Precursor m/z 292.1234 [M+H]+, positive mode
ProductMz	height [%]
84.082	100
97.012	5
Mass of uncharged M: 291.1154
Write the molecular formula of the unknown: C13H17N5OS
Which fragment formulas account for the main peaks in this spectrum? 97.012 C5H5S+; 84.082 C5H10N+
What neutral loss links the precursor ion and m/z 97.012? C8H13N5O
What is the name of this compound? 1-(piperidin-3-yl)-N-[(thiophen-3-yl)methyl]-1H-1,2,4-triazole-3-carboxamide
Give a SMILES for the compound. O=C(NCc1ccsc1)c1ncn(C2CCCNC2)n1
Instrument: Bruker timsTOF Pro 2
CE: 40 eV
Collision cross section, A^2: 175.5
